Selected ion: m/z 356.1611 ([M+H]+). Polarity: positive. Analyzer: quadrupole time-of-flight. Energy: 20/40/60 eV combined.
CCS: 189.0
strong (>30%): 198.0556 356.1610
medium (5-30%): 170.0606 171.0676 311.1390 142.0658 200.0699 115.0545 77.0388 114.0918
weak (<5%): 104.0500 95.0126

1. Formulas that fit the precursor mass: C19H21N3O4 (+1.7 ppm), C22H20F3N (-2.7 ppm), C17H26FN3S2 (-3.9 ppm), C18H24F2NO2P (+7.2 ppm), C12H26FN5O2S2 (+7.4 ppm); 60 CHNOPSFCl formulas within 10 ppm
2. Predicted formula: C19H21N3O4
3. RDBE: 11
4. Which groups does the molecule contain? amide; methoxy; benzene ring; pyridine; pyrrolidine
5. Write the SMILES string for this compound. COCC1(C(N)=O)CCCN1C(=O)c1ccc(Oc2ccccc2)nc1
